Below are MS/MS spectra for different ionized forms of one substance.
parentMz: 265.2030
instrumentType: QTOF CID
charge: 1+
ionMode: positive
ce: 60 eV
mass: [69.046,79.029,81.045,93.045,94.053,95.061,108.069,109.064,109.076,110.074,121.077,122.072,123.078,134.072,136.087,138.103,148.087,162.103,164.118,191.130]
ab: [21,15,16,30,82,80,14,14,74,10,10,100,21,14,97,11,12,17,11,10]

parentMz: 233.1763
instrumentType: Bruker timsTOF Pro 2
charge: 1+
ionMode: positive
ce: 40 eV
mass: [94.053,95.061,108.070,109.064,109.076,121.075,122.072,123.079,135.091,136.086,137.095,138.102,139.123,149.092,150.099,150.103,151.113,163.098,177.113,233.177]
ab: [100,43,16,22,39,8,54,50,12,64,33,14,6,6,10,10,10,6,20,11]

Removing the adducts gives 264.1957 from 265.2030 as [M+H]+; 264.1952 from 233.1763 as [M+H-CH3OH]+.
Write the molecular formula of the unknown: C14H24N4O
Interpreted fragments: from the [M+H-CH3OH]+ precursor, 136.086 C7H10N3+, 123.079 C6H9N3+, 122.072 C6H8N3+, 95.061 C5H7N2+, 94.053 C5H6N2+
Resolved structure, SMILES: CCC(CN1CCN(c2ccnc(C)n2)CC1)OC
